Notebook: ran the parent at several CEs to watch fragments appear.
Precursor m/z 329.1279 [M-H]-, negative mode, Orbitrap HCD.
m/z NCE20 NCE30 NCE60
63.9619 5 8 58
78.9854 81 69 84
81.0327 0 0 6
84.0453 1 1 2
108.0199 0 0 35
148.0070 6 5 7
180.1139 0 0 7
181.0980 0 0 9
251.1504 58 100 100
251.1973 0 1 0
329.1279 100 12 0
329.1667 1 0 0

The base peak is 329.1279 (C13H21N4O4S-) when the collision energy is low and 251.1504 (C12H19N4O2-) when it is high.
Fragments	251.1504 C12H19N4O2-, 108.0199 C4H2N3O-, 78.9854 CH3O2S-, 63.9619 O2S-
Formula	C13H22N4O4S
Smiles	CN(CC(=O)Nc1cnn(CC2CCOCC2)c1)S(C)(=O)=O
